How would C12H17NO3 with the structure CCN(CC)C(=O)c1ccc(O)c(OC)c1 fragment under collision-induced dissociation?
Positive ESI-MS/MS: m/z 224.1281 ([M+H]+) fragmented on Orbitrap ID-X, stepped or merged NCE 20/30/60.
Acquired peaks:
44.0130; 8% / 55.0176; 4% / 65.0382; 9% / 67.0539; 7% / 72.0442; 11% / 74.0963; 7%
95.0488; 8% / 100.0756; 14% / 108.0202; 12% / 141.0543; 7% / 151.0388; 100% / 224.1281; 39%
